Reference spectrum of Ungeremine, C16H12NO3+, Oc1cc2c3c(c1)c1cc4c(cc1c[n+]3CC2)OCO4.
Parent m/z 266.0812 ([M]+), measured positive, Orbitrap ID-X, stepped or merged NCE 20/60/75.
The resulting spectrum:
266.0812 (1.00) C16H12NO3+, 208.0759 (0.28) C14H10NO+, 180.0810 (0.06) C13H10N+, 207.0682 (0.05) C14H9NO+, 236.0708 (0.05) C15H10NO2+, 209.0839 (0.04) C14H11NO+, 210.0916 (0.04) C14H12NO+, 240.0658 (0.03) C14H10NO3+.
